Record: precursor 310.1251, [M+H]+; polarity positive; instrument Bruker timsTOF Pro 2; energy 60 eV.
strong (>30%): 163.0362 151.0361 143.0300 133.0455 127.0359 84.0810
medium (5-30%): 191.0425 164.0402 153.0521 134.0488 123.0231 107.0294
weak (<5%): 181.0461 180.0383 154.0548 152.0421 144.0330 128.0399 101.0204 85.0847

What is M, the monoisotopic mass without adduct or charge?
309.1176
Candidate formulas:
C16H17F2NO3 (+0.6 ppm), C14H19F4NS (+1.3 ppm), C10H19N3O8 (+2.0 ppm), C10H18F2N5O2P (+3.9 ppm); 33 CHNOPSFCl formulas within 10 ppm
Which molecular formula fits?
C16H17F2NO3
Identify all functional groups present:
carboxylic acid, amide, benzene ring, piperidine, aryl fluoride
2D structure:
O=C(O)C1CCCCN1C(=O)C1CC1c1ccc(F)cc1F
